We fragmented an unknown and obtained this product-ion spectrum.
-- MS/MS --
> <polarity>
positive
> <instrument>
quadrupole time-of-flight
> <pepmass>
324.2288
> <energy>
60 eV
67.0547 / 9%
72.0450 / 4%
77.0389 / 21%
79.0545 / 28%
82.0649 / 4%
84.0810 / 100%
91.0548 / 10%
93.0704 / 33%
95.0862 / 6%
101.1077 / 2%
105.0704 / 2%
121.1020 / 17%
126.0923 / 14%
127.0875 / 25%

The [M+H]+ assignment implies a neutral mass of 324.2288 - 1.0073 = 323.2215 Da.
15 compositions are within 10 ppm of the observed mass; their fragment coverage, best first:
C17H29N3O3 +2.0 ppm, 98%
C15H26FN7 -5.7 ppm, 83%
C10H29N9OS -0.2 ppm, 58%
C11H30N7O2P +5.1 ppm, 58%
C10H26FN9O2 +6.7 ppm, 58%
Discriminating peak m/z 127.0875: C17H29N3O3 explains as C6H11N2O+; C15H26FN7 has no candidate.
On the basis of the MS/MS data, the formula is C17H29N3O3 (+2.0 ppm; 5 rings and double bonds).
Can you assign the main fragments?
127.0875 C6H11N2O+, loss of C11H19NO2
126.0923 C7H12NO+, loss of C10H18N2O2
121.1020 C9H13+, loss of C8H17N3O3
95.0862 C7H11+, loss of C10H19N3O3
93.0704 C7H9+, loss of C10H21N3O3
91.0548 C7H7+, loss of C10H23N3O3
84.0810 C5H10N+, loss of C12H20N2O3; tetrahydropyridinium (piperidine type)
79.0545 C6H7+, loss of C11H23N3O3
67.0547 C5H7+, loss of C12H23N3O3
Cleaved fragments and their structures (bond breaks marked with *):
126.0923 *C1CCN(C(C)=O)CC1
121.1020 *CC1(*)CC2CCC1CC2
95.0862 *CC1CCC(*)CC1
93.0704 *CC1CCC(*)CC1
It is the C17H29N3O3 compound drawn as CC(=O)N1CCC(NC(=O)NC2(CO)CC3CCC2CC3)CC1.
